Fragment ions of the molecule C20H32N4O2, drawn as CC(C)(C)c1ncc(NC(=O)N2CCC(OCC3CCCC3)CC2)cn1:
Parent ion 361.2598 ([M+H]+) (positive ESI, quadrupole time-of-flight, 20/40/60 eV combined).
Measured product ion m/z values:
strong, 30-100%: 178.0990,361.2604 | medium, 5-30%: 163.0751,184.1705 | weak, 0-5%: 84.0815,122.0365,135.0453,137.0721,148.0517,162.0673
